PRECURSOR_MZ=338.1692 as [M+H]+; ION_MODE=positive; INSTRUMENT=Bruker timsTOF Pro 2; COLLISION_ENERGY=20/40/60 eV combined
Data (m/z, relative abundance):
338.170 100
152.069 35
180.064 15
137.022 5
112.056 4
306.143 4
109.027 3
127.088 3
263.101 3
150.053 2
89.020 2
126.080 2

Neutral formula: C14H22F3N3O3. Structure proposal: COCCN1CCN(C(=O)C2CN(C)CC2C(F)(F)F)CC1=O.
